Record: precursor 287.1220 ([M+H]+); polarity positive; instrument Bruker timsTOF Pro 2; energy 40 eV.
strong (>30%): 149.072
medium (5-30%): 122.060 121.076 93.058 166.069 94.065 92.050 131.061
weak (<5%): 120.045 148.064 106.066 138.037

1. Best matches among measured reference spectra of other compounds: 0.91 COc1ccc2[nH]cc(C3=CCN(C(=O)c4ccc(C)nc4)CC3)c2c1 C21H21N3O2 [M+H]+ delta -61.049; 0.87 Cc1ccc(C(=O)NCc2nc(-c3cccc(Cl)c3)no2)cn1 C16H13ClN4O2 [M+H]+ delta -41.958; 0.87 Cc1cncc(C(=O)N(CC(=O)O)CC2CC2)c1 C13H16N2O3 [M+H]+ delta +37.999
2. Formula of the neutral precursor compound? C16H18N2OS
3. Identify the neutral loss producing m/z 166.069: C7H7NO
4. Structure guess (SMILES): CCC1c2ccsc2CCN1C(=O)c1ccc(C)nc1
